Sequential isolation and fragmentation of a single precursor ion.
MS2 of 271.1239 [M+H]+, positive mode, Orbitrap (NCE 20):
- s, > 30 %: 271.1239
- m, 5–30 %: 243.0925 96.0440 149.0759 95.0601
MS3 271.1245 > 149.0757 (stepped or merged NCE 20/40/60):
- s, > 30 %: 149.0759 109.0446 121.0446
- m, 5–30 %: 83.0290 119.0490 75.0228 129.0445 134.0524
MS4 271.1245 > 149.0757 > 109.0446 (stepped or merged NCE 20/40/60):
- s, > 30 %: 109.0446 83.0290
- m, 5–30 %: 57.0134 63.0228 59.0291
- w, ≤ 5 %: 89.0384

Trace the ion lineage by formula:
C16H16FN2O+ -(C6H6N2O)-> C10H10F+ -(C3H4)-> C7H6F+
Question: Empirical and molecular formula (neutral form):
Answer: C16H15FN2O
Question: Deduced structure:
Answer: O=C(Nc1ccncc1)C1(c2ccc(F)cc2)CCC1
